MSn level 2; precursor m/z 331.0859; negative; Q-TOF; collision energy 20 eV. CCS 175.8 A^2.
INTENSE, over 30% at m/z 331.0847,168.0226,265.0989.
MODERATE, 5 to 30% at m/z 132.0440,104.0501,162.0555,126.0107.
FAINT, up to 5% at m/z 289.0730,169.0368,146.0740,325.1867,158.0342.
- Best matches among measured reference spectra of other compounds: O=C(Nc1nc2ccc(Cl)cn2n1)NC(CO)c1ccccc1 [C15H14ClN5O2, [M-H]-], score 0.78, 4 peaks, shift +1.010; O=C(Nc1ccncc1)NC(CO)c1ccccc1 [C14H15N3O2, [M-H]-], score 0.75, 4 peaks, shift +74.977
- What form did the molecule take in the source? [M-H]-
- Monoisotopic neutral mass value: 332.0928
- What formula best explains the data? C17H17ClN2O3
- Deduced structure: Clc1ccc(NC(C)=O)cc1C(=O)NC(CO)c1ccccc1
